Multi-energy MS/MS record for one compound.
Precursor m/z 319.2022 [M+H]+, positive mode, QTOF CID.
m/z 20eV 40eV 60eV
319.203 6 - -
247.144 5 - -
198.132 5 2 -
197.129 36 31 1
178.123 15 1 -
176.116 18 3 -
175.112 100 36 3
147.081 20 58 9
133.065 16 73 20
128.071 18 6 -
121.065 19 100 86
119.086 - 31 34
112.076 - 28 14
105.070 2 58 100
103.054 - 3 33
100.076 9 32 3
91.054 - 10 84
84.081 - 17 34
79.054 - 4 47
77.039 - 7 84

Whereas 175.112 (C12H15O+) is the most intense fragment under gentle conditions, 105.070 (C8H9+) prevails under harsh ones.
Fragments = 178.123 C11H16NO+; 175.112 C12H15O+; 147.081 C10H11O+; 133.065 C9H9O+; 128.071 C6H10NO2+; 121.065 C8H9O+; 119.086 C9H11+; 112.076 C6H10NO+
Formula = C18H26N2O3
Smiles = CC(=O)NC(C)(C)C(=O)NCc1ccc(C)cc1OCC1CC1
